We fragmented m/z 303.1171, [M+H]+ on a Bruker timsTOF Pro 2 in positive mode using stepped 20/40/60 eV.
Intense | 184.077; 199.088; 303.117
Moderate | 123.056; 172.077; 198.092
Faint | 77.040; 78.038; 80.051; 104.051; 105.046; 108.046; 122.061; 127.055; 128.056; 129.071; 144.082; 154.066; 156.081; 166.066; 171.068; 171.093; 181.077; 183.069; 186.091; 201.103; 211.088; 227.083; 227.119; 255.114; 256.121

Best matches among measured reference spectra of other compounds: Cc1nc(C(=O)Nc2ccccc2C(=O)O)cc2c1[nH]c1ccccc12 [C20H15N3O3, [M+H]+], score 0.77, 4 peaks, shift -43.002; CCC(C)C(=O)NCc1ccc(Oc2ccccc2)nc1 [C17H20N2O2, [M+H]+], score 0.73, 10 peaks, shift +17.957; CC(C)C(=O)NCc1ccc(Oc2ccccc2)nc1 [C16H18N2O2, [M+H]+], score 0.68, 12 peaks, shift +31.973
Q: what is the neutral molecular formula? C16H18N2O2S
Annotated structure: CSC(C)C(=O)NCc1ccc(Oc2ccccc2)nc1
What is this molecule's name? 2-(methylsulfanyl)-N-[(6-phenoxypyridin-3-yl)methyl]propanamide
